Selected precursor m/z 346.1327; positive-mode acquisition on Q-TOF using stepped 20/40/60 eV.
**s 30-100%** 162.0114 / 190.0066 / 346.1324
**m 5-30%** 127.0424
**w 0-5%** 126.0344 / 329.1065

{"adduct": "[M+H]+", "formula": "C18H20ClN3O2", "smiles": "NC(=O)CCC1CCCN(C(=O)c2cc(Cl)cc3cccnc23)C1"}
